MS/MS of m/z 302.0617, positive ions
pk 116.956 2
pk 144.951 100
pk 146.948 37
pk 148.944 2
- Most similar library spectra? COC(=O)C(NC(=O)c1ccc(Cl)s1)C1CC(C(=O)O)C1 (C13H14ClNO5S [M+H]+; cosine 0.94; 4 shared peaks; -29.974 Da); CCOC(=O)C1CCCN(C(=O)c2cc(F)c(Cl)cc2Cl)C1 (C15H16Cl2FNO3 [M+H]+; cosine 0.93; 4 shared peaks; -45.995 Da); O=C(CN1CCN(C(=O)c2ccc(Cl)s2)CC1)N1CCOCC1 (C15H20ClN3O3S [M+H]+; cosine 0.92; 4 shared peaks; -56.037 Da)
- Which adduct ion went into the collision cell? [M+H]+
- So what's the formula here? C13H16ClNO3S
- Which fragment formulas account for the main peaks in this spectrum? 144.951 C5H2ClOS+
- Resolved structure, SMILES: O=C(O)CCC1CCCN(C(=O)c2sccc2Cl)C1
- Instrument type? Bruker timsTOF Pro 2
- Energy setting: 40 eV
- Collision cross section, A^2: 160.8
